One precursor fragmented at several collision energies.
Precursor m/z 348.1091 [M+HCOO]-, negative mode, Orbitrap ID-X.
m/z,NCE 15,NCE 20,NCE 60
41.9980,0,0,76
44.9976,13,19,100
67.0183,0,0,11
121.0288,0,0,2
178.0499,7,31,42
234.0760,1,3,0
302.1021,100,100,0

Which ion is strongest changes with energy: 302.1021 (C16H16NO5-) at the low end, 44.9976 (CHO2-) at the high end.
Formula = C16H17NO5
Smiles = COC(=O)c1ccc(C(=O)NCCC(O)c2ccco2)cc1
